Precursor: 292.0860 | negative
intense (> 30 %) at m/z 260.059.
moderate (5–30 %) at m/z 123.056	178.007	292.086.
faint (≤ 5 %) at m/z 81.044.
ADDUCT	[M-H]-
NEUTRAL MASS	293.0931
CANDIDATE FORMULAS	C14H16ClN3O2 (+0.6 ppm), C12H12F5N3 (-6.4 ppm), C20H11N3 (-6.9 ppm), C7H12F5N5O2 (+7.4 ppm); 37 CHNOPSFCl formulas within 10 ppm
FORMULA	C14H16ClN3O2
PRECURSOR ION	C14H15ClN3O2-
NEUTRAL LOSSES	CH4O (methanol) to 260.059
GROUPS	amide, methoxy, benzene ring, pyrazole, aryl chloride
SMILES	c1cc(C(COC)NC(=O)c2ccnn2C)ccc1Cl
INSTRUMENT	Bruker timsTOF Pro 2
COLLISION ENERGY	20 eV
CCS	193.0
